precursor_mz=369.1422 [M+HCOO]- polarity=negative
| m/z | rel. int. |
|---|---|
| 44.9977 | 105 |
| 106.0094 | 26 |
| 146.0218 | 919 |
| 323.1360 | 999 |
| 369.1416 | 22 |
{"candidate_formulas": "C13H26FN2O2PS (+1.0 ppm), C17H19F3N2O (-2.9 ppm), C9H21ClN8O3 (+4.6 ppm); 19 CHNOPSFCl formulas within 5 ppm", "formula": "C17H19F3N2O", "precursor_ion": "C18H20F3N2O3-", "fragments": "323.1360 C17H18F3N2O-, 146.0218 C6H3F3N-", "smiles": "c1cc(NC(=O)NC23CC4CC(CC(C4)C2)C3)c(F)c(F)c1F", "instrument": "Orbitrap ID-X", "collision_energy": "merged NCE 15/20/60"}
